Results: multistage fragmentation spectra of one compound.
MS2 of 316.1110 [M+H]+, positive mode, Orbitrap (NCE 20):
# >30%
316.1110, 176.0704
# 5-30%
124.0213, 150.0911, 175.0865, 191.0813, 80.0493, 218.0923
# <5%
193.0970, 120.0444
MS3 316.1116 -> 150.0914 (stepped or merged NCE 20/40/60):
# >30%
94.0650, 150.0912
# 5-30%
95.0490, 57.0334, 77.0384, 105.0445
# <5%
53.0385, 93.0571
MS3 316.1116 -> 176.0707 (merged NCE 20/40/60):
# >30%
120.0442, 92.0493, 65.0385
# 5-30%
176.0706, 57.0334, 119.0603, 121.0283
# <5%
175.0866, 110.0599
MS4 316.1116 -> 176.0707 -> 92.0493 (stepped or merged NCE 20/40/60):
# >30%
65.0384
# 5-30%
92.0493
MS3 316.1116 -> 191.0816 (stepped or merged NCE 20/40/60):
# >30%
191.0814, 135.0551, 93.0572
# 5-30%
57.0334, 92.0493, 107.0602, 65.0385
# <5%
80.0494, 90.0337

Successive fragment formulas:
C16H18N3O2S+ -(C7H6N2OS)-> C9H12NO+
C16H18N3O2S+ -(C6H8N2S)-> C10H10NO2+ -(C4H4O2)-> C6H6N+
C16H18N3O2S+ -(C6H7NS)-> C10H11N2O2+
Formula: C16H17N3O2S
Which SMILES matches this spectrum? CCC(=O)Nc1ccc(C(=O)NN=Cc2sccc2C)cc1
